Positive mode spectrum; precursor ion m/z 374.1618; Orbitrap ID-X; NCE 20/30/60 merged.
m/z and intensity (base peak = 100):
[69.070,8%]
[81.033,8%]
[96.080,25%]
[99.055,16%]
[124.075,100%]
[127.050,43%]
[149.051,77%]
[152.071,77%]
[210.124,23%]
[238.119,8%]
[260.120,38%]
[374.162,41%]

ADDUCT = [M+H]+
NEUTRAL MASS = 373.1550
FRAGMENTS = 152.071 C8H10NO2+, 149.051 C8H6FN2+, 124.075 C7H10NO+
FORMULA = C18H20FN5O3
RDBE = 11
GROUPS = amide; imide; tertiary amine; urea; benzene ring; piperidine; aryl fluoride
SMILES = O=C1NCCN1C(=O)CN1CCCC(c2nc(-c3ccc(F)cc3)no2)C1
NAME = 1-(2-{3-[3-(4-fluorophenyl)-1,2,4-oxadiazol-5-yl]piperidin-1-yl}acetyl)imidazolidin-2-one
